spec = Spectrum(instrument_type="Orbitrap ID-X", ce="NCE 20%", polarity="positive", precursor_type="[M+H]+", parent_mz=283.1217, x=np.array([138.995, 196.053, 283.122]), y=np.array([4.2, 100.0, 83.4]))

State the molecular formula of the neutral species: C14H19ClN2O2. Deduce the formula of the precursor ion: C14H20ClN2O2+. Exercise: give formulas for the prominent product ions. 196.053 C10H11ClNO+, 138.995 C7H4ClO+. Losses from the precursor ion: C4H9NO (morpholine) to 196.053. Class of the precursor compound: Benzene and substituted derivatives / Benzoic acids and derivatives. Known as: Eprobemide. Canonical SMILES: O=C(NCCCN1CCOCC1)c1ccc(Cl)cc1.
